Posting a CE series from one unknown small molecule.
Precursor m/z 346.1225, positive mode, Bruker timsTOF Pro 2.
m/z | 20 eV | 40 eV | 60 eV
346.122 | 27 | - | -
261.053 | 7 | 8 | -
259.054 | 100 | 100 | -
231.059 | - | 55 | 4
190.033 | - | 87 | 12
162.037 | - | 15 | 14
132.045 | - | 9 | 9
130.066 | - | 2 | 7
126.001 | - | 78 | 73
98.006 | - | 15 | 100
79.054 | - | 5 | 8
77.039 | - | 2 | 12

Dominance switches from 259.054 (C13H11N2O2S+) to 98.006 (C4H4NS+) across the collision energy range.
Adduct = [M+H]+
Formula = C17H19N3O3S
Smiles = Cc1ncc(C(=O)Nc2ccc(C)c(C(=O)N3CCOCC3)c2)s1
